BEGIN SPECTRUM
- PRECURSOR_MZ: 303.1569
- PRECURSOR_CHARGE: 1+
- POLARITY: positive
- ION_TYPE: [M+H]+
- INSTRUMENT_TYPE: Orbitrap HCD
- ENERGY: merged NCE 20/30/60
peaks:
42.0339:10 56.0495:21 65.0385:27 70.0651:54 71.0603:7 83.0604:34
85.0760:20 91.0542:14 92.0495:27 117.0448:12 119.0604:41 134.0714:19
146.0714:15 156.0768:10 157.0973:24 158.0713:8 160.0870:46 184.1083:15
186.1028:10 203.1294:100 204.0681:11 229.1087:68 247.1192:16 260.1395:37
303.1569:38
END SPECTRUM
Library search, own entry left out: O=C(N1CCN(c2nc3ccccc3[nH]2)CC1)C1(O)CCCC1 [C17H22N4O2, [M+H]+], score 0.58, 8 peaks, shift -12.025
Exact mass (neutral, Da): 302.1491
Which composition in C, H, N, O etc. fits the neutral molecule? C14H18N6O2
Fragmentation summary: 157.0973 C7H13N2O2+, 85.0760 C4H9N2+, 83.0604 C4H7N2+, 70.0651 C4H8N+, 56.0495 C3H6N+
What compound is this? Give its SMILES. C1CN(c2nnnn2-c2ccccc2)CCN1C(=O)OCC
